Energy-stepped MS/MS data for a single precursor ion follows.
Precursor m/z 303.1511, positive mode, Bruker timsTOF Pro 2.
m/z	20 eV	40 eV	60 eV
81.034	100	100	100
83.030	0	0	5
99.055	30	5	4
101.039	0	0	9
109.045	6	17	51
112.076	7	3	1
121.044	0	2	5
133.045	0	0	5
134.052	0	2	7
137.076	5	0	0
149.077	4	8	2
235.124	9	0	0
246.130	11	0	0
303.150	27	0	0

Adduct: [M+H]+
Formula: C17H19FN2O2
Smiles: c1(C2(CNC(=O)N(C)Cc3ccco3)CC2)ccccc1F
